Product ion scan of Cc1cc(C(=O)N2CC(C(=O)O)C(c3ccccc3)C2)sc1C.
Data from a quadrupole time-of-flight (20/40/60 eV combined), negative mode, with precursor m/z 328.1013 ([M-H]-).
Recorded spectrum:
Peak: 111.0278 / 20 <C6H7S-> | Peak: 115.0552 / 4 <C9H7-> | Peak: 117.0713 / 100 <C9H9-> | Peak: 154.0332 / 27 <C7H8NOS-> | Peak: 284.1120 / 9 <C17H18NOS-> | Peak: 328.1026 / 47 <C18H18NO3S->
